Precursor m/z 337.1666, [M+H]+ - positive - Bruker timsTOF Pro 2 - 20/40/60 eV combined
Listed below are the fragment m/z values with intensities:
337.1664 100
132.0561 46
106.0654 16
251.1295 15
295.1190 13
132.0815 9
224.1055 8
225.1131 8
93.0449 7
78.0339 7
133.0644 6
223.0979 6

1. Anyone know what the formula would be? C19H20N4O2
2. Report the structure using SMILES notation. C(C=C)OC(C)C(=O)Nc1ccc(Cc2nnc3ccccn23)cc1
3. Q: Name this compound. 2-(prop-2-en-1-yloxy)-N-[4-({[1,2,4]triazolo[4,3-a]pyridin-3-yl}methyl)phenyl]propanamide
